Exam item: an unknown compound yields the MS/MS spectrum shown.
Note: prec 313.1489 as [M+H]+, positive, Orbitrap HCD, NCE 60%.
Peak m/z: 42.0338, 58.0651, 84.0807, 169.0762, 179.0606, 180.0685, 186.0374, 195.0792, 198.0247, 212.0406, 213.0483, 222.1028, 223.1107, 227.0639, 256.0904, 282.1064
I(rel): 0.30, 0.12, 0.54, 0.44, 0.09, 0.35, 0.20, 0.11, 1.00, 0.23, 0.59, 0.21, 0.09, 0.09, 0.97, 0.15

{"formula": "C17H20N4S", "class": "Organoheterocyclic compounds > Benzodiazepines", "smiles": "Cc1cc2c(s1)Nc1ccccc1N=C2N1CCN(C)CC1", "name": "olanzapine"}
